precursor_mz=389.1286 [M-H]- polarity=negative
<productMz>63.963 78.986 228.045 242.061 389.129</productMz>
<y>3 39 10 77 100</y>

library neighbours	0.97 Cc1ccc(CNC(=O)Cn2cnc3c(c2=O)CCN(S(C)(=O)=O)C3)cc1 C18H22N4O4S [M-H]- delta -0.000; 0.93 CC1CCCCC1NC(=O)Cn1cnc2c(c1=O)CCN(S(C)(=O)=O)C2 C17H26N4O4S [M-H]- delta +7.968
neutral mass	390.1362
candidate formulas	C14H27FO9S (-0.3 ppm), C18H22N4O4S (-0.8 ppm), C11H28ClN6O3PS (-2.8 ppm); 137 CHNOPSFCl formulas within 10 ppm
formula	C18H22N4O4S
fragments	242.061 C9H12N3O3S-, 228.045 C8H10N3O3S-, 78.986 CH3O2S-
smiles	Cc1ccccc1CNC(=O)Cn1cnc2c(c1=O)CCN(S(C)(=O)=O)C2
instrument	Bruker timsTOF Pro 2
collision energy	20 eV
ccs	190.8
